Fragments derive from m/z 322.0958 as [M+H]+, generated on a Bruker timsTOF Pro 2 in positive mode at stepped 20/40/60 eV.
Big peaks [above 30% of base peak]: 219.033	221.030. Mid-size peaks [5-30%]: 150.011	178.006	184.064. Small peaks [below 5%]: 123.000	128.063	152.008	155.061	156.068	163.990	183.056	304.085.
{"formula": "C15H16ClN3O3", "smiles": "CC(CNC(=O)c1cn(C)nc1-c1ccccc1Cl)C(=O)O", "name": "3-{[3-(2-chlorophenyl)-1-methyl-1H-pyrazol-4-yl]formamido}-2-methylpropanoic acid"}
